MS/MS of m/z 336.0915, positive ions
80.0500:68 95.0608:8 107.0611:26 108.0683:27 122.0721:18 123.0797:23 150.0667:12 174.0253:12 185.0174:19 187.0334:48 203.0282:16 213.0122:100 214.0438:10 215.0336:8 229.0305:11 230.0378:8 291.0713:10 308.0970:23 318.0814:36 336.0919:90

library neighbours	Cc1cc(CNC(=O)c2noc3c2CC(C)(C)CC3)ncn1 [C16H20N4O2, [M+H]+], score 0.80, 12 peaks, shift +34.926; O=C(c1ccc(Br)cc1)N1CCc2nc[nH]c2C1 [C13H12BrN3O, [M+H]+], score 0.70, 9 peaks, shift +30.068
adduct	[M+H]+
formula	C17H13N5OS
precursor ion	C17H14N5OS+
fragments	318.0814 C17H12N5S+, 213.0122 C11H5N2OS+, 108.0683 C6H8N2+
rdbe	14
smiles	Cc1cc(Cn2cnc3c(-c4ccccc4)nsc3c2=O)ncn1
instrument	Bruker timsTOF Pro 2
collision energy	40 eV
ccs	181.8
